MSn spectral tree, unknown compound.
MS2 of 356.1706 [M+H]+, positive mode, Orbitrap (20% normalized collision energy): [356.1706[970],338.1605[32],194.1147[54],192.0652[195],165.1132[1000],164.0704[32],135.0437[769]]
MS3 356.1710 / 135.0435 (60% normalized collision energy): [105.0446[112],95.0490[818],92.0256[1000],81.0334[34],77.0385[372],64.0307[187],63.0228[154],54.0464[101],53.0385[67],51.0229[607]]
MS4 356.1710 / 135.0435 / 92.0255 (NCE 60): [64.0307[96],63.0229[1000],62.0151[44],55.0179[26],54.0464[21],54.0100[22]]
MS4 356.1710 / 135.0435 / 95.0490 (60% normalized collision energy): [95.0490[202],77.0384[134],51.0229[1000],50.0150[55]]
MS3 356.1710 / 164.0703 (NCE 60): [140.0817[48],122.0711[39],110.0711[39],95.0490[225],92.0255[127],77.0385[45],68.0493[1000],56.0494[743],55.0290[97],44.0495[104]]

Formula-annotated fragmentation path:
C18H22N5O3+, minus C10H15N5O gives C8H7O2+, minus C2H3O gives C6H4O+
C18H22N5O3+, minus C10H15N5O gives C8H7O2+, minus C2O gives C6H7O+
C18H22N5O3+, minus C9H12N4O gives C9H10NO2+
formula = C18H21N5O3
smiles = COc1ccccc1C(=O)NCC(=O)N1CCn2c(nnc2C2CC2)C1
